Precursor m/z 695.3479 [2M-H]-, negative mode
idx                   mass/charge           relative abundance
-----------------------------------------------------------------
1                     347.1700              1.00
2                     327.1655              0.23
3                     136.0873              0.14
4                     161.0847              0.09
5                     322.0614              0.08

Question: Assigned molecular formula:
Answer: C18H22F2N4O
Question: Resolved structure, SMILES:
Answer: Cc1cc(CNC(=O)NC(c2ccc(F)cc2F)C(C)C)nc(C)n1
Question: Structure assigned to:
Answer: 1-[1-(2,4-difluorophenyl)-2-methylpropyl]-3-[(2,6-dimethylpyrimidin-4-yl)methyl]urea
Question: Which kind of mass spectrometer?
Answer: Bruker timsTOF Pro 2
Question: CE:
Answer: 20/40/60 eV combined
Question: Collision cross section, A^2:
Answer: 257.1
